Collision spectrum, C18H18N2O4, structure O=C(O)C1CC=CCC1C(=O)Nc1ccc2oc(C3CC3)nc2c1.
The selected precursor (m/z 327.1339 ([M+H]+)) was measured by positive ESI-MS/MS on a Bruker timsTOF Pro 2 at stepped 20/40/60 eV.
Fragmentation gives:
5–30 %: 201.066; 309.123; 108.045; 79.054
> 30 %: 327.135; 255.077; 175.087; 173.072
CCS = 183.3
